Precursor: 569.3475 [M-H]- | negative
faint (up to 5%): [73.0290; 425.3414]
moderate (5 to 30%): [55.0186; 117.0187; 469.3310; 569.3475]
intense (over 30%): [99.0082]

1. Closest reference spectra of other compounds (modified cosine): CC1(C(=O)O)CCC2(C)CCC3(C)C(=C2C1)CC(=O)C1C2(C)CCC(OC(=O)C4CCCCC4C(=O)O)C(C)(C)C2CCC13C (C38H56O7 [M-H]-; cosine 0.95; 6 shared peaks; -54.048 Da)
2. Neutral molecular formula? C34H50O7
3. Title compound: carbenoxolone
4. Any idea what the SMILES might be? CC1(C(=O)O)CCC2(C)CCC3(C)C(=CC(=O)C4C5(C)CCC(OC(=O)CCC(=O)O)C(C)(C)C5CCC43C)C2C1
5. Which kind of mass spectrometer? Orbitrap ID-X, MSn scans merged into one pseudo-MS2
6. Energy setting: NCE 20/40/45/60 merged
